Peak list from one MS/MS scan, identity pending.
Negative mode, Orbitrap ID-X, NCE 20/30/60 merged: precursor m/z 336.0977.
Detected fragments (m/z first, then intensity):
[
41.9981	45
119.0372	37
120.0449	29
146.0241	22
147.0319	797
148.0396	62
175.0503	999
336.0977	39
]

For [M-H]- the neutral molecule weighs 336.0977 + 1.0073 = 337.1050.
Taking C18H15N3O4 from the 36 candidates at 5 ppm (-3.8 ppm error, RDBE 13).
Identify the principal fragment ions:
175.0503 C9H7N2O2-, loss of C9H7NO2
148.0396 C8H6NO2-, loss of C10H8N2O2
147.0319 C8H5NO2-, loss of C10H9N2O2
119.0372 C7H5NO-, loss of C11H9N2O3
41.9981 CNO-, loss of C17H14N2O3; cyanate
Substructure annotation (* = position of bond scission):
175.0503 *Cn1nc(-c2ccco2)ccc1=O
148.0396 *C(=O)Nc1cccc(C(*)=O)c1
147.0319 *C(=O)Nc1cccc(C(*)=O)c1
Formula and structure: C18H15N3O4; CC(=O)c1cccc(NC(=O)Cn2nc(-c3ccco3)ccc2=O)c1
